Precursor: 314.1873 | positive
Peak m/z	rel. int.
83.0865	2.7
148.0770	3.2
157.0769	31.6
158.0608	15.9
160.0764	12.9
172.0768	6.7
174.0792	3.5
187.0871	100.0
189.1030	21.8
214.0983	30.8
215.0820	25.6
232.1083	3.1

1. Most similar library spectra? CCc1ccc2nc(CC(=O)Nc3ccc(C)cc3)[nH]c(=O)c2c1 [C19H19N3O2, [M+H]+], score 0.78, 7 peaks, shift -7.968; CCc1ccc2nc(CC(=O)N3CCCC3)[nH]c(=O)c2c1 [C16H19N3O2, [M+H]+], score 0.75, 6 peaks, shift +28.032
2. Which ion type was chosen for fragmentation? [M+H]+
3. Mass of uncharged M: 313.1790
4. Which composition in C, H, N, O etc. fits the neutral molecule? C18H23N3O2
5. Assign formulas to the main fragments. 215.0820 C12H11N2O2+; 214.0983 C12H12N3O+; 189.1030 C11H13N2O+; 187.0871 C11H11N2O+; 174.0792 C10H10N2O+; 172.0768 C11H10NO+; 158.0608 C10H8NO+; 157.0769 C10H9N2+
6. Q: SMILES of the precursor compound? CCc1ccc2nc(CC(=O)NC3CCCCC3)[nH]c(=O)c2c1
7. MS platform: Bruker timsTOF Pro 2
8. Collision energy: 40 eV
9. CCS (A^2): 184.9
